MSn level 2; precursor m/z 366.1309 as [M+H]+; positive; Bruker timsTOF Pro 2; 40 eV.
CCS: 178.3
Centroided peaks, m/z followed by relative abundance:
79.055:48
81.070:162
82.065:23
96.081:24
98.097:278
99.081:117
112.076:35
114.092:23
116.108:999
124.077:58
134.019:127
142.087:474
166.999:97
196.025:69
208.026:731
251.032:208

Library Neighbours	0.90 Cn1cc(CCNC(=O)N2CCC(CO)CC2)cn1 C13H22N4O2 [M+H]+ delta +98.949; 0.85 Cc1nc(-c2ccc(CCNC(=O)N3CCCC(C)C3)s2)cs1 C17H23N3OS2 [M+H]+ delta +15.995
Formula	C17H23N3O2S2
Precursor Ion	C17H24N3O2S2+
Fragments	208.026 C10H10NS2+; 142.087 C7H12NO2+; 116.108 C6H14NO+
Smiles	Cc1nc(-c2ccc(CCNC(=O)N3CCC(CO)CC3)s2)cs1
